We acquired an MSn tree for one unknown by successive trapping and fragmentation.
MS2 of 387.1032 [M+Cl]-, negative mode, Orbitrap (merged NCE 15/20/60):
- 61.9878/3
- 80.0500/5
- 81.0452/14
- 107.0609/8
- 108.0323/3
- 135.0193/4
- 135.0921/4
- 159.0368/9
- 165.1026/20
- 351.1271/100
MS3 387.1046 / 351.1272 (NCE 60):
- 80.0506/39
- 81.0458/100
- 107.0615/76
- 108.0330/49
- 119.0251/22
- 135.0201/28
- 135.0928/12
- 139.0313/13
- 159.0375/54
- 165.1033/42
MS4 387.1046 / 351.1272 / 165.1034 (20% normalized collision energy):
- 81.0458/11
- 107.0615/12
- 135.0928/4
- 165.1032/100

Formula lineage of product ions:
C16H18ClF2N4O3-, minus ClH gives C16H17F2N4O3-, minus C7H4F2N2O2 gives C9H13N2O-
FORMULA	C16H18F2N4O3
SMILES	Cc1c(C(=O)Nc2ccc(OC(F)F)nc2)cnn1C1CCOCC1
